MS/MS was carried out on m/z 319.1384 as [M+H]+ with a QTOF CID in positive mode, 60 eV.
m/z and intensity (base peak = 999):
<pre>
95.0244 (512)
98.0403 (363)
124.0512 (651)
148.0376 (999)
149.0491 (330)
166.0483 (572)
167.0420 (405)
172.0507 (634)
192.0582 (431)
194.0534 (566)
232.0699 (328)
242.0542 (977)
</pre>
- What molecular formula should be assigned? C13H17F3N4O2
- Predicted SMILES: CC(C)Oc1nccnc1N1CC(C(N)=O)C(C(F)(F)F)C1
